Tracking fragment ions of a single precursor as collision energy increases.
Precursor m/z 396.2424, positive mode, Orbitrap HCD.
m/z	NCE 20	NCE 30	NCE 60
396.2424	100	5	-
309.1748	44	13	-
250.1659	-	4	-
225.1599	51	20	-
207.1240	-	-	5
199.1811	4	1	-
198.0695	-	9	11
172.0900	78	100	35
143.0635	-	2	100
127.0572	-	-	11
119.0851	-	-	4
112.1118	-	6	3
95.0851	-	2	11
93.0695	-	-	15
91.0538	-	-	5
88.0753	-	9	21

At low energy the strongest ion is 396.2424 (C19H34N5O2S+), but at high energy 143.0635 (C6H11N2S+) outgrows it.
adduct: [M+H]+
fragments: 309.1748 C15H25N4OS+; 225.1599 C12H21N2O2+; 198.0695 C8H12N3OS+; 172.0900 C7H14N3S+; 143.0635 C6H11N2S+; 95.0851 C7H11+; 93.0695 C7H9+; 88.0753 C4H10NO+
formula: C19H33N5O2S
smiles: CC(C)(C)c1nnc(CNC(=O)NCC2(N3CCOCC3)CCCCC2)s1
